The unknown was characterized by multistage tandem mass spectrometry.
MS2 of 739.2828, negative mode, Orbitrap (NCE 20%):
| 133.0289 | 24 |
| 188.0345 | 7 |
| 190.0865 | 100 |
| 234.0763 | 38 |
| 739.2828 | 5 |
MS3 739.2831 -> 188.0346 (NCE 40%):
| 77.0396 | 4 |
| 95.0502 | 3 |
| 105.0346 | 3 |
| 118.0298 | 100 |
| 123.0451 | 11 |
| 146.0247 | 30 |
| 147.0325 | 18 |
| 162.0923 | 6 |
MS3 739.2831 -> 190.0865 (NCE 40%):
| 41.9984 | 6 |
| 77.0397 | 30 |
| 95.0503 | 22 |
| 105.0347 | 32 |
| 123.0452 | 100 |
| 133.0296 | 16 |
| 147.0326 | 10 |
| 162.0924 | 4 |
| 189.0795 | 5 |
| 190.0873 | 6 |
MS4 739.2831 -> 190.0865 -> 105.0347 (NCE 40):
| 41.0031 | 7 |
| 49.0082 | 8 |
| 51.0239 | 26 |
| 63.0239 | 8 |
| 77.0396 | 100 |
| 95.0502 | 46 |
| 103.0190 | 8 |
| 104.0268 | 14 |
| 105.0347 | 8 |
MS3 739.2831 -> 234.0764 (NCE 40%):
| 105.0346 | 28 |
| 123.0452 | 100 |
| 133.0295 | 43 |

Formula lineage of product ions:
C37H47N4O8S2- -(C26H35N3O6S2)-> C11H12NO2- -(C4H7NO)-> C7H5O-
Ionized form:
[M-H]-
What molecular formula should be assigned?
C37H48N4O8S2
What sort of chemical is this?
Organic acids and derivatives > Carboxylic acids and derivatives > Amino acids, peptides, and analogues
Predicted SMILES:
CCCCC1(CCCC)CN(c2ccccc2)c2cc(SC)c(OCC(=O)NC(C(=O)NC(CC)C(=O)O)c3ccc(O)cc3)cc2S(=O)(=O)N1
Compound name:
Odevixibat
